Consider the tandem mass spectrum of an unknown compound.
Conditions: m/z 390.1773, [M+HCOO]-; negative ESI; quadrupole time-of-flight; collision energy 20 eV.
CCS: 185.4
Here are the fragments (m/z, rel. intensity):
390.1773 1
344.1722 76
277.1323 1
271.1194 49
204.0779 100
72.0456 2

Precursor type [M+HCOO]-; M(neutral) = 390.1773 - 44.9982 = 345.1791 Da.
A 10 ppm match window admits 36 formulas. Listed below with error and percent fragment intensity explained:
C11H24N9O2P +0.1 ppm, 100%
C17H23N5O3 -2.9 ppm, 100%
C17H28FNO3S +4.9 ppm, 100%
C18H21F2N5 +7.5 ppm, 100%
C20H27NO2S +8.2 ppm, 100%
C17H23N5O3 and C18H21F2N5 explain the fragments about equally well. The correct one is C17H23N5O3 (-2.9 ppm, RDBE 9).
Going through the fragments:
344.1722 C17H22N5O3-, loss of formic acid from the adduct (CH2O2)
271.1194 C14H15N4O2-, loss of C4H9NO3
204.0779 C10H10N3O2-, loss of C8H14N2O3
In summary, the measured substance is c1(C(=O)N2CCCC(O)(CC(=O)NC)C2)cnn(C)c1-n1cccc1, of composition C17H23N5O3.
